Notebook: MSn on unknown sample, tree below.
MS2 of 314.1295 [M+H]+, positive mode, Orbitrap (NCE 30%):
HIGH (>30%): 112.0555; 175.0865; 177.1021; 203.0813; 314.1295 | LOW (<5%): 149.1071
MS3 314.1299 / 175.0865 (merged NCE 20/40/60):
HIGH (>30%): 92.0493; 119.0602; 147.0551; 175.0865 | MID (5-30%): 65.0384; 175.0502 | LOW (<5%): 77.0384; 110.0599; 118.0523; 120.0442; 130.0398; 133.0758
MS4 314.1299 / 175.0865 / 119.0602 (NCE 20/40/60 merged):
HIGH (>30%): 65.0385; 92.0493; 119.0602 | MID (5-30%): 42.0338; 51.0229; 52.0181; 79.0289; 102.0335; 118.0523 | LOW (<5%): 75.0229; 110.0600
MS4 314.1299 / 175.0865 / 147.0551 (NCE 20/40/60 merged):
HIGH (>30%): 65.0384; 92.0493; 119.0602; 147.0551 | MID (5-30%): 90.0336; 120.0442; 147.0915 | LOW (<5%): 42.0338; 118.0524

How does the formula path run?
C17H17FN3O2+, minus C7H6FNO gives C10H11N2O+, minus C3H4O gives C7H7N2+
C17H17FN3O2+, minus C7H6FNO gives C10H11N2O+, minus C2H4 gives C8H7N2O+
{"formula": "C17H16FN3O2", "smiles": "CCN1C(=O)Cc2cc(NC(=O)Nc3ccc(F)cc3)ccc21"}
